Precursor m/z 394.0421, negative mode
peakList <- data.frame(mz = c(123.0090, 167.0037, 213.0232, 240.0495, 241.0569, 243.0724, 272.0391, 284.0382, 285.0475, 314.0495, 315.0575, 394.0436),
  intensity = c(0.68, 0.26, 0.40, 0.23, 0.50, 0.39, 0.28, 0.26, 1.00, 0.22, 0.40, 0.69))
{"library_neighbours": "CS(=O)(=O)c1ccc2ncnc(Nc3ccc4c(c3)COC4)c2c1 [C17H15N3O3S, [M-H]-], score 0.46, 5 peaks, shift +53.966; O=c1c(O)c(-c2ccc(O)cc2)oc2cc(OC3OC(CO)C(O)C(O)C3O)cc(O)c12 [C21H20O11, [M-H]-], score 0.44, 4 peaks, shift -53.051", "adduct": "[M-H]-", "neutral_mass": "395.0497", "candidate_formulas": "C17H17NO6S2 (-0.9 ppm), C20H11ClF5N (-1.6 ppm), C10H23ClN3O5PS2 (-2.9 ppm), C13H11ClFN9OS (+3.5 ppm), C14H16Cl2F5NO2 (+3.9 ppm); 192 CHNOPSFCl formulas within 10 ppm", "formula": "C17H17NO6S2", "precursor_ion": "C17H16NO6S2-", "groups": "carboxylic acid, aniline nitrogen, sulfonamide, thioether, benzene ring", "smiles": "S(C)c1cc(C(=O)O)ccc1NS(=O)(=O)c1ccc2c(c1)OCCCO2", "name": "4-(3,4-dihydro-2H-1,5-benzodioxepine-7-sulfonamido)-3-(methylsulfanyl)benzoic acid", "instrument": "Bruker timsTOF Pro 2", "collision_energy": "40 eV", "ccs": "188.6"}
